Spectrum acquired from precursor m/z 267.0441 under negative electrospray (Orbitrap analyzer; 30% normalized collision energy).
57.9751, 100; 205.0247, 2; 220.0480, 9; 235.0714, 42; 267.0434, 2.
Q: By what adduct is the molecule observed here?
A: [M-H]-
Q: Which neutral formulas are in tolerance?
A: C10H14ClFO5 (0.0 ppm), C9H14F2N2OS2 (-0.7 ppm), C11H12N2O4S (-1.5 ppm), C12H13FN2S2 (+3.6 ppm); 18 CHNOPSFCl formulas within 5 ppm
Q: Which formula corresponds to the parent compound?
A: C11H12N2O4S
Q: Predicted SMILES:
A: COc1cc(-c2n[nH]c(=S)o2)cc(OC)c1OC
